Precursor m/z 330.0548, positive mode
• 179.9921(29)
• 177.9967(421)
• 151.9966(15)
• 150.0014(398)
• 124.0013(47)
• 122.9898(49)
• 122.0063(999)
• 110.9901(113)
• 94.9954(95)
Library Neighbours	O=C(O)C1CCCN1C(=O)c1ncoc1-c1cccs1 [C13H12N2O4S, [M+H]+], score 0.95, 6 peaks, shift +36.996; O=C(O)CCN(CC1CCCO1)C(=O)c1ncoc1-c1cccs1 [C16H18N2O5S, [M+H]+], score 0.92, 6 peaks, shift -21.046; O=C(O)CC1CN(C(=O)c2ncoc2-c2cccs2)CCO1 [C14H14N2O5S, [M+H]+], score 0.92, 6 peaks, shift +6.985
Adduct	[M+H]+
Candidate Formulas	C15H8F5NO2 (0.0 ppm), C15H11N3O4S (+1.5 ppm), C18H8ClN5 (+2.1 ppm); 82 CHNOPSFCl formulas within 10 ppm
Formula	C15H11N3O4S
Fragments	177.9967 C8H4NO2S+; 150.0014 C7H4NOS+; 122.0063 C6H4NS+
Rdbe	12
Smiles	Cc1ccc([N+](=O)[O-])cc1NC(=O)c1ncoc1-c1cccs1
Instrument	Bruker timsTOF Pro 2
Collision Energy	40 eV
Ccs	173.9
